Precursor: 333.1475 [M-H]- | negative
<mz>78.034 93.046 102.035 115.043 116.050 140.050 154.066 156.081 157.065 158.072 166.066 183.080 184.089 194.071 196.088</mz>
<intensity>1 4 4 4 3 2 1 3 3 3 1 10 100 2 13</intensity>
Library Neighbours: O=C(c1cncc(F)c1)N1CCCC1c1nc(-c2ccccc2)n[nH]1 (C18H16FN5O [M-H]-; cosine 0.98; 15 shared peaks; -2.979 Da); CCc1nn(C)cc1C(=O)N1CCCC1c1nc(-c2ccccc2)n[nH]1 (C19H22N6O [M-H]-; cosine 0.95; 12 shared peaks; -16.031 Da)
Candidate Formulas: C18H18N6O (+1.7 ppm), C17H25F3OS (-9.1 ppm), C16H28Cl2N2O (-9.3 ppm); 49 CHNOPSFCl formulas within 10 ppm
Formula: C18H18N6O
Fragments: 196.088 C12H10N3-, 184.089 C11H10N3-, 93.046 C5H5N2-
Smiles: Cc1nnccc1C(=O)N1CCCC1c1nc(-c2ccccc2)n[nH]1
Instrument: Bruker timsTOF Pro 2
Collision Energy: 60 eV
Ccs: 181.4
